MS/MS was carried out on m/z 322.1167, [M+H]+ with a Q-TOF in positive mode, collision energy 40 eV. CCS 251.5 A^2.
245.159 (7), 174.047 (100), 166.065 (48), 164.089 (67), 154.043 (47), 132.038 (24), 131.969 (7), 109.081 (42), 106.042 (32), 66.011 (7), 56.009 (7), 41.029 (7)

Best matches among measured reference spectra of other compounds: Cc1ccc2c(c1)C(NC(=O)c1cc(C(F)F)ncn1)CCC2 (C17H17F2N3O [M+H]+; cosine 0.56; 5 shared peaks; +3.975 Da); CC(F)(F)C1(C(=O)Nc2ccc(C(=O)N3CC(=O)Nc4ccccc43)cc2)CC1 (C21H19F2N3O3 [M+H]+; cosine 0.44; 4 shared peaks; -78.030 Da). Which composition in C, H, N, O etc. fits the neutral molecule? C16H14F3N3O. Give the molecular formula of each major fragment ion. 174.047 C6H6F2N3O+. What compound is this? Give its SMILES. O=C(NC1CCCc2cc(F)ccc21)c1cc(C(F)F)ncn1. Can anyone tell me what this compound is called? 6-(difluoromethyl)-N-(6-fluoro-1,2,3,4-tetrahydronaphthalen-1-yl)pyrimidine-4-carboxamide.
